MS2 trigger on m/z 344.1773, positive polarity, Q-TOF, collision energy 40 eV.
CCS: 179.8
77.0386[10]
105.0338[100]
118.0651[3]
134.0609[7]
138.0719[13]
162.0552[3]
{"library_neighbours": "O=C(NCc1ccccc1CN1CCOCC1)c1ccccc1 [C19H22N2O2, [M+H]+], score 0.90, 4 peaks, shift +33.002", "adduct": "[M+H]+", "formula": "C19H22FN3O2", "fragments": "138.0719 C8H9FN+; 105.0338 C7H5O+; 77.0386 C6H5+", "smiles": "N(CC(c1cccc(F)c1)N(C)C)C(=O)CNC(=O)c1ccccc1"}
